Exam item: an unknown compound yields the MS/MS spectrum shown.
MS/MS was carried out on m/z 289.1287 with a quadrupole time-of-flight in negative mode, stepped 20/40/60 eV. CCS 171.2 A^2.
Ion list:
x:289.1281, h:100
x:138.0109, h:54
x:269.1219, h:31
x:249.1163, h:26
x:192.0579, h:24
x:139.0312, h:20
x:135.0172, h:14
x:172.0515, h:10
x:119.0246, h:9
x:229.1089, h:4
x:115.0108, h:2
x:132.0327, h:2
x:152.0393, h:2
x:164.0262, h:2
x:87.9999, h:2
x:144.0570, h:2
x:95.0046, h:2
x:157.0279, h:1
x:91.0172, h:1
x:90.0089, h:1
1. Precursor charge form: [M-H]-
2. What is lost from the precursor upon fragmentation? FH (hydrogen fluoride) to 269.1219
3. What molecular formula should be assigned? C12H17F3N4O
4. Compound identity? N-(1-ethylpiperidin-4-yl)-5-(trifluoromethyl)-1H-imidazole-4-carboxamide
5. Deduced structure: CCN1CCC(NC(=O)c2nc[nH]c2C(F)(F)F)CC1
